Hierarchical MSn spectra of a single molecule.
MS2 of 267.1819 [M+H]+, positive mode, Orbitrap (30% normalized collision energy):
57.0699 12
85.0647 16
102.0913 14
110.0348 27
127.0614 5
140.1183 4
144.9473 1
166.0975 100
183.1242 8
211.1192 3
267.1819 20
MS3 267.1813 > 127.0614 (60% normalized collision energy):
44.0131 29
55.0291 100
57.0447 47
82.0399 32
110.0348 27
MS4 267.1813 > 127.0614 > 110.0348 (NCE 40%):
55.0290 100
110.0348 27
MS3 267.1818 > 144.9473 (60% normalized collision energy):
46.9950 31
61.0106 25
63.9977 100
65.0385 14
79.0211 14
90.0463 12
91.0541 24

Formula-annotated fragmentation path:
C13H23N4O2+ -(C9H16O)-> C4H7N4O+ -(H3N)-> C4H4N3O+
1. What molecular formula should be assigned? C13H22N4O2
2. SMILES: CC(C)Cn1cc(NC(=O)NC2(C)CCOC2)cn1
